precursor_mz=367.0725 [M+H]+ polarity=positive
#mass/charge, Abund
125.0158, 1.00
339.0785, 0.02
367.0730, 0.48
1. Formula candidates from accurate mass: C9H15ClF4N6OS (-0.1 ppm), C16H16Cl2N4O2 (+0.5 ppm), C11H15FN4O7S (+1.8 ppm), C9H17F3N4O4S2 (+2.4 ppm), C11H20F2O7S2 (+9.2 ppm); 162 CHNOPSFCl formulas within 10 ppm
2. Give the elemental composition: C16H16Cl2N4O2
3. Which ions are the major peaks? 125.0158 C7H6Cl+
4. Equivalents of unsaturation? 10
5. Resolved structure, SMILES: O=C(Cn1cc(Cl)cn1)N1CCN(Cc2ccc(Cl)cc2)C(=O)C1
6. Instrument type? Bruker timsTOF Pro 2
7. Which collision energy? 20 eV
8. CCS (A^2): 175.3
